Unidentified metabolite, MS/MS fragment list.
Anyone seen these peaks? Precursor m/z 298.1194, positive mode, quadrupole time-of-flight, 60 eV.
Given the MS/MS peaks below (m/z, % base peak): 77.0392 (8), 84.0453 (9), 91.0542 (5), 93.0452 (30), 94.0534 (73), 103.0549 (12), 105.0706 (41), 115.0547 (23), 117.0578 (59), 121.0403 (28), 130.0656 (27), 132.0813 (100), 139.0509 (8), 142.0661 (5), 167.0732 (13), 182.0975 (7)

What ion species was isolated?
[M+H]+
Give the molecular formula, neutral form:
C16H15N3O3
What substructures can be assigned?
carboxylic acid; amide; benzene ring; pyrimidine
Tentative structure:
O=C(O)C1c2ccccc2CCN1C(=O)Cc1cncnc1
